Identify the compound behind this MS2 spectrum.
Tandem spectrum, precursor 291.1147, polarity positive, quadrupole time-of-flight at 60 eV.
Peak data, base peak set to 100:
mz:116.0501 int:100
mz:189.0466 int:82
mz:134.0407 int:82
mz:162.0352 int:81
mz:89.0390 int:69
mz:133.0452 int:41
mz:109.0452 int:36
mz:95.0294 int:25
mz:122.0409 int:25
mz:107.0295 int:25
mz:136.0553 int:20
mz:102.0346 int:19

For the [M+H]+ case the neutral comes to 291.1147 - 1.0073 = 290.1074 Da.
We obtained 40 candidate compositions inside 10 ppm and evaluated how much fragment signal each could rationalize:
C15H15FN2O3 +2.6 ppm, 100%
C9H16FN6O2P +6.2 ppm, 100%
C8H12F2N8O2 +7.9 ppm, 100%
Fragment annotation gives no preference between C15H15FN2O3 and C8H12F2N8O2; C15H15FN2O3 is the formula (+2.6 ppm, RDBE 9).
Peak-by-peak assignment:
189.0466 C10H6FN2O+, loss of C5H10O2
109.0452 C7H6F+, loss of C8H10N2O3; fluorobenzyl
95.0294 C6H4F+, loss of C9H12N2O3
Pieces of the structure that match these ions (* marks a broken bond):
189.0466 *C(=O)c1c[nH]nc1-c1ccccc1F
95.0294 *c1ccccc1F
Spectrum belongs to oxan-4-yl 3-(2-fluorophenyl)-1H-pyrazole-4-carboxylate (C15H15FN2O3); structure given as O=C(OC1CCOCC1)c1c[nH]nc1-c1ccccc1F.
